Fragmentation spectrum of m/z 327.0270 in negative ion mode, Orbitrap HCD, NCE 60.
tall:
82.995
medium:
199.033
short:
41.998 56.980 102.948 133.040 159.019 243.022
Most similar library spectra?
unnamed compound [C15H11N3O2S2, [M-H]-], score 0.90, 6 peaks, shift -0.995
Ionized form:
[M-H]-
What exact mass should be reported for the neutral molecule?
328.0340
Formula:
C16H12N2O2S2
Name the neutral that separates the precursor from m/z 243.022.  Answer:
C4H4S
Key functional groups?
amide; benzene ring; thiophene
Structural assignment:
O=C(Nc1ccccc1NC(=O)c1cccs1)c1cccs1
